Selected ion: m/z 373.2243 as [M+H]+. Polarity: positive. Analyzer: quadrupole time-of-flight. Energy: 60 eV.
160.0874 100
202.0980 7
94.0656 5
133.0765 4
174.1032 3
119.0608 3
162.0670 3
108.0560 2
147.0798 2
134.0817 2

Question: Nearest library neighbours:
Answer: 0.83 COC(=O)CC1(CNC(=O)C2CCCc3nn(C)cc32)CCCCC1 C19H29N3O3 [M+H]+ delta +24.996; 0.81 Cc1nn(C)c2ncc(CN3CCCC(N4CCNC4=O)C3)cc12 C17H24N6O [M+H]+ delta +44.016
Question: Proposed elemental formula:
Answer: C20H28N4O3
Question: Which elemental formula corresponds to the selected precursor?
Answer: C20H29N4O3+
Question: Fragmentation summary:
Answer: 202.0980 C11H12N3O+; 174.1032 C10H12N3+; 160.0874 C9H10N3+; 94.0656 C6H8N+
Question: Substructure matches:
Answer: amide, morpholine, pyrazole, pyrimidine
Question: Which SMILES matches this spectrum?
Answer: Cc1nc2ccnn2c(C)c1CCC(=O)N1CC(C)OC2(CCOCC2)C1
